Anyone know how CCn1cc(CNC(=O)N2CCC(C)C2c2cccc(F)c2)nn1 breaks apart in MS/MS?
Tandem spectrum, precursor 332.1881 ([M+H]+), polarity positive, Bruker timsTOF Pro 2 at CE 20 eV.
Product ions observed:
180.1186 999
153.0774 703
332.1885 265
206.0978 230
178.1032 121
163.0921 100
223.1245 82
82.0657 37
110.0719 33
164.0900 27
